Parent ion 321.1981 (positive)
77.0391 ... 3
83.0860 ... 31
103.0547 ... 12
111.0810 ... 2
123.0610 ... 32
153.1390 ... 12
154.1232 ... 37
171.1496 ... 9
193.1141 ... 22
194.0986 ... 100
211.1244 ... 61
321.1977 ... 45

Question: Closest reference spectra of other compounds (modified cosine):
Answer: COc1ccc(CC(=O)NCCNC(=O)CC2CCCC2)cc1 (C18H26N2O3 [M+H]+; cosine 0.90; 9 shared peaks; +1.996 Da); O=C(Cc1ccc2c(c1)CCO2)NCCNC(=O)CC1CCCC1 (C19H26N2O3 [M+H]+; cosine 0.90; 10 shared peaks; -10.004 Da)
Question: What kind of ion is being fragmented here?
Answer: [M+H]+
Question: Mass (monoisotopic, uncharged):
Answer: 320.1900
Question: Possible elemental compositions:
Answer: C18H25FN2O2 (+2.6 ppm), C13H26ClFN6 (+5.2 ppm), C11H22F2N8O (+7.4 ppm), C15H29FN2O2S (-8.0 ppm), C13H23F3N6 (-8.8 ppm); 19 CHNOPSFCl formulas within 10 ppm
Question: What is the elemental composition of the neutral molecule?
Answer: C18H25FN2O2
Question: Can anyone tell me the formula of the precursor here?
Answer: C18H26FN2O2+
Question: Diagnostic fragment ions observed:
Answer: 77.0391 = phenyl
Question: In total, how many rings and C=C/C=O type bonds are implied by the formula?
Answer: 7
Question: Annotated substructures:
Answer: amide, benzene ring, aryl fluoride
Question: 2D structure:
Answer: CC(C(=O)NCCNC(=O)C1CCCCC1)c1cccc(F)c1
Question: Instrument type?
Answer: Bruker timsTOF Pro 2
Question: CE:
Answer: 20/40/60 eV combined
Question: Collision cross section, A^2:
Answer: 183.6
